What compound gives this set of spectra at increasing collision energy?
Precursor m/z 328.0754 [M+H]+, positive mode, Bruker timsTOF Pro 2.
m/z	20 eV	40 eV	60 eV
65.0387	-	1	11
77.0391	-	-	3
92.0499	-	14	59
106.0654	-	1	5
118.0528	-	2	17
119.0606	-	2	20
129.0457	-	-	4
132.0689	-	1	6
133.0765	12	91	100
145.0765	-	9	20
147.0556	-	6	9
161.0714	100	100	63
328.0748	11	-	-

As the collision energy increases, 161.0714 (C9H9N2O+) gives way to 133.0765 (C8H9N2+) as the dominant ion.
Fragment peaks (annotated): 161.0714 C9H9N2O+, 145.0765 C9H9N2+, 133.0765 C8H9N2+, 119.0606 C7H7N2+, 118.0528 C7H6N2+, 92.0499 C6H6N+. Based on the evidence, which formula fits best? C16H13N3O3S. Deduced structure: CN1C(=O)CN(S(=O)(=O)c2cccc(C#N)c2)c2ccccc21.
